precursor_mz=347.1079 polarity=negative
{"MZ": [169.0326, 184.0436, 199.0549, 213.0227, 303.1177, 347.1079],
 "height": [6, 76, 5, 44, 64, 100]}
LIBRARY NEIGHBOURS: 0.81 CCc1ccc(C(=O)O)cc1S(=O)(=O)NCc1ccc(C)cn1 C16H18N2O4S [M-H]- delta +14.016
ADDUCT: [M-H]-
FORMULA: C17H20N2O4S
PRECURSOR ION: C17H19N2O4S-
FRAGMENTS: 303.1177 C16H19N2O2S-; 213.0227 C9H9O4S-; 199.0549 C8H11N2O2S-; 184.0436 C8H10NO2S-; 169.0326 C8H9O2S-
RDBE: 9
SMILES: c1(C(=O)O)cc(C)c(C)c(S(=O)(=O)NCc2ncccc2CC)c1
INSTRUMENT: Orbitrap ID-X
COLLISION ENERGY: NCE 20%
